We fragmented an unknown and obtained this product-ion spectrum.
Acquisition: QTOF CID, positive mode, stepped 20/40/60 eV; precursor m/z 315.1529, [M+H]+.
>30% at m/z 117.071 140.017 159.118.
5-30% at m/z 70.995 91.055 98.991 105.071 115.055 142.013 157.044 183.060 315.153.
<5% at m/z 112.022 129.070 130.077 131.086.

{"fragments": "183.060 C8H11N2OS+, 159.118 C12H15+, 140.017 C6H6NOS+, 117.071 C9H9+, 91.055 C7H7+", "formula": "C18H22N2OS", "groups": "amide, benzene ring, pyrrolidine, thiazole", "name": "4-(2,5-dimethyl-3-phenylpyrrolidine-1-carbonyl)-2,5-dimethyl-1,3-thiazole", "smiles": "Cc1nc(C(=O)N2C(C)CC(c3ccccc3)C2C)c(C)s1"}
